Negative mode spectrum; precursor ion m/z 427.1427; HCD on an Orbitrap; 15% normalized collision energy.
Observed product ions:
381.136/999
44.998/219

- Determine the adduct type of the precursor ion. [M+HCOO]-
- Molecule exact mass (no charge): 382.1448
- Formula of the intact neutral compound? C22H23ClN2O2
- Deduce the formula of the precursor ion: C23H24ClN2O4-
- Which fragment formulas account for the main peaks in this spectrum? 381.136 C22H22ClN2O2-
- Name: 1-[4-(4-chlorophenyl)-4-hydroxypiperidin-1-yl]-3-(1H-indol-3-yl)propan-1-one
- Connectivity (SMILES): O=C(CCc1c[nH]c2ccccc12)N1CCC(O)(c2ccc(Cl)cc2)CC1
